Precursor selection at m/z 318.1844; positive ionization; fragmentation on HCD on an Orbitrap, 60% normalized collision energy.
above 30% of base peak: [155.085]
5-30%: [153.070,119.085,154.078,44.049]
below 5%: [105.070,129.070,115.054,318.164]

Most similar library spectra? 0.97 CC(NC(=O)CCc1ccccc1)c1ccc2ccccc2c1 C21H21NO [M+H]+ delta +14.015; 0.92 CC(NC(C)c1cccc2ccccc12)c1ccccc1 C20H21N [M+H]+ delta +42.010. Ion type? [M+H]+. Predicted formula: C22H23NO. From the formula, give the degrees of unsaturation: 12. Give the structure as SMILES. Cc1cccc(CCC(=O)NC(C)c2cccc3ccccc23)c1.
